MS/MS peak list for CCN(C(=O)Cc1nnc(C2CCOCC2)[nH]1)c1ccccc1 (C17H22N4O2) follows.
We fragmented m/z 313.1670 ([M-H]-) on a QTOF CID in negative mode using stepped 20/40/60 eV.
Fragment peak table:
strong (>30%): 242.130 313.168 166.099
medium (5-30%): 136.088 192.078 212.119 121.064 165.091 148.088
weak (<5%): 162.067
CCS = 179.1
